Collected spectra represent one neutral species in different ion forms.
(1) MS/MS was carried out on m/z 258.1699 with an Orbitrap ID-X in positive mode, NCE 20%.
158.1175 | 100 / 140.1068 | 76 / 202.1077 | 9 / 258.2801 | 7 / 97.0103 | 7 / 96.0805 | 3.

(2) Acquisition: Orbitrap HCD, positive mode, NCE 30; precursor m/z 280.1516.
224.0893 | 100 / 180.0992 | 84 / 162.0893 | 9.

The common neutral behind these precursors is 257.1626 from 258.1699 as [M+H]+; 257.1624 from 280.1516 as [M+Na]+.
FORMULA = C13H23NO4
FRAGMENTS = from the [M+Na]+ precursor, 224.0893 C9H15NNaO4+, 180.0992 C8H15NNaO2+, 162.0893 C8H13NNaO+
SMILES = O=C(OC(C)(C)C)N1CCCC(CCC(=O)O)C1
